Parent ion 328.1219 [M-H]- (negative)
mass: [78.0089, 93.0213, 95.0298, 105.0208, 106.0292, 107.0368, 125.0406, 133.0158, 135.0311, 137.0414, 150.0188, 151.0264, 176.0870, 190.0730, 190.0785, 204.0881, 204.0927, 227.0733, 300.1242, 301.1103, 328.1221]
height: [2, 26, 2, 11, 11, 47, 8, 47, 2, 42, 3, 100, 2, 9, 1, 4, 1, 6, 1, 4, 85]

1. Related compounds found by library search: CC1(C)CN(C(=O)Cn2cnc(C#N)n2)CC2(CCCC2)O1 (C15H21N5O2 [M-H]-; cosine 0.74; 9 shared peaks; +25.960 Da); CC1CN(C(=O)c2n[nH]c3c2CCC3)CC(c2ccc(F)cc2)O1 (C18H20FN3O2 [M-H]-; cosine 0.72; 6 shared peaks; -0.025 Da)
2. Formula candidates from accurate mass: C16H16FN5O2 (+1.1 ppm), C17H25Cl2NO (-6.5 ppm), C11H19N7O3S (+6.6 ppm), C18H19NO5 (+8.7 ppm), C11H14F3N9 (-9.9 ppm); 44 CHNOPSFCl formulas within 10 ppm
3. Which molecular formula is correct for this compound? C16H16FN5O2
4. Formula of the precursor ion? C16H15FN5O2-
5. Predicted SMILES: CC1CN(C(=O)Cn2cnc(C#N)n2)CC(c2ccc(F)cc2)O1
6. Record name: 1-{2-[2-(4-fluorophenyl)-6-methylmorpholin-4-yl]-2-oxoethyl}-1H-1,2,4-triazole-3-carbonitrile
7. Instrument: Bruker timsTOF Pro 2
8. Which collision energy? 20 eV
9. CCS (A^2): 180.9
